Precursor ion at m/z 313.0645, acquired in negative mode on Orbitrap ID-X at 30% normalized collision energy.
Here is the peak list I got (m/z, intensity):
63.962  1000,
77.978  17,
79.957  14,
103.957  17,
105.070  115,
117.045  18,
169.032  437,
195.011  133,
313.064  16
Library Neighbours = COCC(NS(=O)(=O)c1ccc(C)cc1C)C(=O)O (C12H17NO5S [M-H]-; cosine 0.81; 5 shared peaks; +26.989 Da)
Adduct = [M-H]-
Neutral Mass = 314.0725
Candidate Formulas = C11H21Cl2N2O2P (0.0 ppm), C19H10F4 (-0.3 ppm), C11H14F4N2O2S (+1.8 ppm), C16H14N2O3S (-2.3 ppm), C11H17F2O6P (-4.2 ppm); 36 CHNOPSFCl formulas within 5 ppm
Formula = C16H14N2O3S
Fragments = 195.011 C9H7O3S-; 169.032 C8H9O2S-; 63.962 O2S-
Groups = amide, sulfone, nitrile, benzene ring
Smiles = N#Cc1ccc(NC(=O)CS(=O)(=O)Cc2ccccc2)cc1
